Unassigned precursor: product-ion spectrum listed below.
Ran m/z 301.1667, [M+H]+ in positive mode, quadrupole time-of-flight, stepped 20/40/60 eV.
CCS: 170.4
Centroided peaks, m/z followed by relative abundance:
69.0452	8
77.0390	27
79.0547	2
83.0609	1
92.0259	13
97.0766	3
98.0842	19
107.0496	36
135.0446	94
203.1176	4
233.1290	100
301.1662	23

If [M+H]+ is correct, the neutral compound is 301.1667 - 1.0073 = 300.1594 Da.
Accurate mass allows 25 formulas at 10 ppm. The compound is C16H20N4O2 (+2.7 ppm, 9 rings plus double bonds).
Peak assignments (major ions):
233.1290 C13H17N2O2+, loss of C3H4N2
135.0446 C8H7O2+, loss of C8H14N4; methylenedioxybenzyl or methoxybenzoyl
107.0496 C7H7O+, loss of C9H14N4O
98.0842 C5H10N2+, loss of C11H11N2O2
77.0390 C6H5+, loss of C10H16N4O2; phenyl
Substructures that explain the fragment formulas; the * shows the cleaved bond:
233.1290 *C1CN(C(=O)c2cccc(OC)c2)CCN1C
135.0446 *C(=O)c1cccc(OC)c1
107.0496 *c1cccc(OC)c1
98.0842 *C1CN(*)CCN1C
These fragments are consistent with 2-(1H-imidazol-2-yl)-4-(3-methoxybenzoyl)-1-methylpiperazine, C16H20N4O2 (COc1cccc(C(=O)N2CCN(C)C(c3ncc[nH]3)C2)c1).
